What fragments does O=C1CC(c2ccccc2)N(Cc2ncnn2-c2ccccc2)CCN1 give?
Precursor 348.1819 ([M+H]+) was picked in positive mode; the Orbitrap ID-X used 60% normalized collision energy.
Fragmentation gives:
> 30 %: 103.0543 [C8H7+] 131.0493 [C9H7O+] 146.0714 [C8H8N3+] 174.0916 [C11H12NO+] | 5–30 %: 56.0496 [C3H6N+] 99.0554 [C4H7N2O+] 158.0714 [C9H8N3+] | ≤ 5 %: 161.1075 [C10H13N2+]
